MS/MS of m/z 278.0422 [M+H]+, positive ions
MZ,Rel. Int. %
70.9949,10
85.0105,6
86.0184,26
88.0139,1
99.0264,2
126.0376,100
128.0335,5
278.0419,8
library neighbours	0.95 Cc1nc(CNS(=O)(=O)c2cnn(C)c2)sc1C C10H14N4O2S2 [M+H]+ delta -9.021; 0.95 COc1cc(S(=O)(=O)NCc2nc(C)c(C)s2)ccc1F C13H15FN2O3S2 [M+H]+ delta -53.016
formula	C12H11N3OS2
smiles	Cc1nc(Cn2cnc3sccc3c2=O)sc1C
name	3-[(4,5-dimethyl-1,3-thiazol-2-yl)methyl]-3H,4H-thieno[2,3-d]pyrimidin-4-one
instrument	Bruker timsTOF Pro 2
collision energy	20/40/60 eV combined
ccs	159.3
